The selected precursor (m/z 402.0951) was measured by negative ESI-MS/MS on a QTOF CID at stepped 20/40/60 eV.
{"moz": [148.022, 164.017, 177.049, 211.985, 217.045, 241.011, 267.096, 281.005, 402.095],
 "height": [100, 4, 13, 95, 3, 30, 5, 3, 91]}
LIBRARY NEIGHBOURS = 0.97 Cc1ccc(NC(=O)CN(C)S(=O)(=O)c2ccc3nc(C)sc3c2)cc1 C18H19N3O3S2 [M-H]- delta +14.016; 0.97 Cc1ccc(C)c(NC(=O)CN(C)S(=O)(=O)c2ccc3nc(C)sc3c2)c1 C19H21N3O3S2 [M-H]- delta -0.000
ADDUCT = [M-H]-
FORMULA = C19H21N3O3S2
FRAGMENTS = 241.011 C9H9N2O2S2-; 211.985 C8H6NO2S2-; 148.022 C8H6NS-
GROUPS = amide; sulfonamide; benzene ring; thiazole
SMILES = CCc1ccccc1NC(=O)CN(C)S(=O)(=O)c1ccc2nc(C)sc2c1
